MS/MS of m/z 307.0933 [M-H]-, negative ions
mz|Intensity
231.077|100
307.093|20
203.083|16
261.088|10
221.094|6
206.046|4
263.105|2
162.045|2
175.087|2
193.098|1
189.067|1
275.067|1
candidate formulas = C14H16N2O6 (-0.8 ppm), C23H13F (+1.5 ppm), C9H16F4N2O5 (+3.4 ppm), C9H19F3N2O4S (-3.9 ppm), C7H13F5N6O2 (-4.7 ppm); 57 CHNOPSFCl formulas within 10 ppm
formula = C14H16N2O6
fragments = 261.088 C13H13N2O4-, 231.077 C12H11N2O3-, 221.094 C11H13N2O3-, 206.046 C10H8NO4-, 203.083 C11H11N2O2-
smiles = O=C(O)CN(CCOC)C(=O)c1ccc2c(c1)NC(=O)CO2
instrument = Bruker timsTOF Pro 2
collision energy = 20 eV
ccs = 179.4
